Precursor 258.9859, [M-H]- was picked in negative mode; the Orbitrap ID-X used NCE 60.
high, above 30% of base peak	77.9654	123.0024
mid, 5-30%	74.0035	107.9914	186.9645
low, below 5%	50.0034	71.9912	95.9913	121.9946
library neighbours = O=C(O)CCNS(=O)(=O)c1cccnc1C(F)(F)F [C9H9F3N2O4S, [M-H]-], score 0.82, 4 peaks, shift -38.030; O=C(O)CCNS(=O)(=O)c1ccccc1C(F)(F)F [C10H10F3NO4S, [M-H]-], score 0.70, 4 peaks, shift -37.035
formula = C8H8N2O4S2
smiles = N#Cc1sccc1S(=O)(=O)NCCC(=O)O
